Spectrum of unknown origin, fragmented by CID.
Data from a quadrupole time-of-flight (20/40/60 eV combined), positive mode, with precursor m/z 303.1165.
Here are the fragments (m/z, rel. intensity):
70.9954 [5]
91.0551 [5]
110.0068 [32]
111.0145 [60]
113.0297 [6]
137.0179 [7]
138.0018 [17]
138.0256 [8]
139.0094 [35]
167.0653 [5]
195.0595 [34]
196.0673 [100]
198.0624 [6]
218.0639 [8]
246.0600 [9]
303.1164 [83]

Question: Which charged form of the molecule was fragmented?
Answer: [M+H-H2O]+
Question: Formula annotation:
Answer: C16H20N2O3S
Question: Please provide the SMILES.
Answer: Cc1ccc(OCc2nc(CC(=O)NCC(C)O)cs2)cc1
